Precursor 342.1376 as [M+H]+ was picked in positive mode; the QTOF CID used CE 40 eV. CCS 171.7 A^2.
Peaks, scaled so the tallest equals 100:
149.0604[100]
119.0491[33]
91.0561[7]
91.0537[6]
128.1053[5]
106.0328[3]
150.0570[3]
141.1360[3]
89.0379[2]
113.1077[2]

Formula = C16H23NO5S
Smiles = CCN(CC1CCCO1)S(=O)(=O)Cc1cccc(C(=O)OC)c1
Name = methyl 3-({ethyl[(oxolan-2-yl)methyl]sulfamoyl}methyl)benzoate
